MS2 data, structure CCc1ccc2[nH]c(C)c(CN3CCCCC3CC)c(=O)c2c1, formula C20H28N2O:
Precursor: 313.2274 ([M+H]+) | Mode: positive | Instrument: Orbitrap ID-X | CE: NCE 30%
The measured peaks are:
200.107 100 = C13H14NO+
114.127 51 = C7H16N+
69.069 7 = C5H9+
